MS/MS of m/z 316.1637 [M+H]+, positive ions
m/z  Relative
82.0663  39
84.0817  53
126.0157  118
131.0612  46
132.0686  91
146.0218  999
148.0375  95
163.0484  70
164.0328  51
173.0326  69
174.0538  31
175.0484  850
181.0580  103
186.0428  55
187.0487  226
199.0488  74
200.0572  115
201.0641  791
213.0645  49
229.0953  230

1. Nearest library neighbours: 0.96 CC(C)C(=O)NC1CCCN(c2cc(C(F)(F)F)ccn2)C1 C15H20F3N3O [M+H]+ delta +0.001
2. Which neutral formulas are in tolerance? C15H20F3N3O (+1.8 ppm), C18H19F2N3 (+5.5 ppm), C11H27FN3O2PS (+5.9 ppm), C10H23F2N5O2S (+7.5 ppm), C10H21N9OS (-8.1 ppm); 31 CHNOPSFCl formulas within 10 ppm
3. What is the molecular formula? C15H20F3N3O
4. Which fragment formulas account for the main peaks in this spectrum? 229.0953 C11H12F3N2+, 201.0641 C9H8F3N2+, 187.0487 C8H6F3N2+, 175.0484 C7H6F3N2+, 146.0218 C6H3F3N+
5. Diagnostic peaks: 84.0817 = tetrahydropyridinium (piperidine type)
6. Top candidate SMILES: CCCC(=O)NC1CCCN(c2cc(C(F)(F)F)ccn2)C1
7. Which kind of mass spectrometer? Bruker timsTOF Pro 2
8. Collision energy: 60 eV
9. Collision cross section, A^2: 170.2
